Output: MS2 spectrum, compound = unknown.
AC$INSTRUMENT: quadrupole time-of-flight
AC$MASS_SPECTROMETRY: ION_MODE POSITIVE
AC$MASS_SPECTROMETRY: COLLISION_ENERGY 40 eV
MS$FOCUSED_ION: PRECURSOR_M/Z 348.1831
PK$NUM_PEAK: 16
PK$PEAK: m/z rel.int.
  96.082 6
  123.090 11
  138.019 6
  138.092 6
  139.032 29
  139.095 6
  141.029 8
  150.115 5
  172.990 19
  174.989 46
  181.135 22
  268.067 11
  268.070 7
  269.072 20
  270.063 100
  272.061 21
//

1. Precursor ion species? [M+H]+
2. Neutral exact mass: 347.1764
3. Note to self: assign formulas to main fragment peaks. 181.135 C10H17N2O+, 150.115 C9H14N2+, 139.032 C8H8Cl+, 138.092 C8H12NO+, 96.082 C6H10N+
4. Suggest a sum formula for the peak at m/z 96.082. C6H10N+
5. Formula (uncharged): C19H26ClN3O
6. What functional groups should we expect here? secondary amine, benzene ring, pyrazole, aryl chloride
7. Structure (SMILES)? Cc1nn(C)c(C)c1C1OCCC1CNC(C)c1ccccc1Cl
